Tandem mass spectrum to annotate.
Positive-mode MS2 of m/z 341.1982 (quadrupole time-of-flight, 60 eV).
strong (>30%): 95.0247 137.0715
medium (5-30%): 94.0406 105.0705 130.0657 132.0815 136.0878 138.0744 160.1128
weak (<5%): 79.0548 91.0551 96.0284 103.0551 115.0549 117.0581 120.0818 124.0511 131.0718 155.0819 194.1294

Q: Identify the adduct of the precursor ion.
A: [M+H]+
Q: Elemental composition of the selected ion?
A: C19H25N4O2+
Q: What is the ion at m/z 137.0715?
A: C7H9N2O+
Q: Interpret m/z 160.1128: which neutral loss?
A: C8H11N3O2
Q: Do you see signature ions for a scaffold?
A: 91.0551 = benzyl/tropylium
Q: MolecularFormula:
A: C19H24N4O2
Q: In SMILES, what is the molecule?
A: CC(C)n1cnc(C(=O)N2CCCNC(=O)C2Cc2ccccc2)c1
